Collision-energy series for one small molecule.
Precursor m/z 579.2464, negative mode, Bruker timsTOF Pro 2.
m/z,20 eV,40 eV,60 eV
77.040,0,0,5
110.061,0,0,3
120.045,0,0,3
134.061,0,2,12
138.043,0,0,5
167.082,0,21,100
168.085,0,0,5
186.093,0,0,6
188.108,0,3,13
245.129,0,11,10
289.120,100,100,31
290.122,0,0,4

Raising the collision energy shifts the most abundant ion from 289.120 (C15H17N2O4-) to 167.082 (C8H11N2O2-).
- What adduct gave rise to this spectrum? [2M-H]-
- What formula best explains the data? C15H18N2O4
- In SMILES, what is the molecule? CNC(=O)C1CCCCN1C(=O)c1ccc(C(=O)O)cc1
